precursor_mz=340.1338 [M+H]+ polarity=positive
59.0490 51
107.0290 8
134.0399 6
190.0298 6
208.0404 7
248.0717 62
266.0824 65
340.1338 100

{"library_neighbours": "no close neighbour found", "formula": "C20H18FNO3", "groups": "ketone; methoxy; benzene ring; pyridine; aryl fluoride", "smiles": "COCCn1cc(C(=O)c2ccc(C)cc2)c(=O)c2cc(F)ccc21", "instrument": "Orbitrap ID-X, MSn scans merged into one pseudo-MS2", "collision_energy": "NCE 20/40/45/60 merged"}
